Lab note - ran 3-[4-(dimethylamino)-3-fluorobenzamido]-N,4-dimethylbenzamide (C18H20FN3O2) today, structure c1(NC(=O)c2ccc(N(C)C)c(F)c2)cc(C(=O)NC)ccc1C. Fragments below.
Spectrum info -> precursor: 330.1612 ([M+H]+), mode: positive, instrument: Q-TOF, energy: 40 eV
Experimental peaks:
strong, >30%: 166.0670 [C9H9FNO+]. medium, 5-30%: 299.1196 [C17H16FN2O2+] 138.0719 [C8H9FN+]. weak, <5%: 123.0483 [C7H6FN+].
